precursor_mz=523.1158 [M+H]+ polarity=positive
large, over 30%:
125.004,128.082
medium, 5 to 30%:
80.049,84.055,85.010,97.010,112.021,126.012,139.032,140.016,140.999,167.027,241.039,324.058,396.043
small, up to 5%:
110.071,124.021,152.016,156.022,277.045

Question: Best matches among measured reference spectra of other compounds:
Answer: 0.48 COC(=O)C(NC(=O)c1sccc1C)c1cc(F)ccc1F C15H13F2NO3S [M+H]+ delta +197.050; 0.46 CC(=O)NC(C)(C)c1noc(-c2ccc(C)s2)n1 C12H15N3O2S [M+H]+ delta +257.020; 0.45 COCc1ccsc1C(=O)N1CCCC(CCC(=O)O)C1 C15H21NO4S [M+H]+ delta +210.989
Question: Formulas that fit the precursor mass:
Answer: C19H32Cl2O10S (-1.5 ppm), C21H24FN6O3PS2 (+2.4 ppm), C14H19F5N8O6S (+3.2 ppm), C19H22N8O6S2 (-3.5 ppm), C15H24ClF4N8O2PS (-3.8 ppm); 319 CHNOPSFCl formulas within 5 ppm
Question: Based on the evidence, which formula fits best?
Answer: C19H22N8O6S2
Question: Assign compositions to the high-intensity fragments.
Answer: 396.043 C14H14N5O5S2+; 324.058 C12H14N5O2S2+; 167.027 C7H7N2OS+; 140.016 C6H6NOS+; 128.082 C5H10N3O+; 126.012 C4H4N3S+; 125.004 C4H3N3S+; 112.021 C5H6NS+
Question: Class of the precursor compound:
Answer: Lactams / Beta lactams
Question: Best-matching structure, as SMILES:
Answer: C1(Cn2ccc(=N)n2CCO)=C(C(=O)O)N2C(=O)C(NC(=O)C(=NOC)c3csc(N)n3)C2SC1
Question: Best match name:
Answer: cefoselisum
Question: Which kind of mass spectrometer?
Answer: Orbitrap ID-X
Question: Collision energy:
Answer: stepped or merged NCE 15/20/60
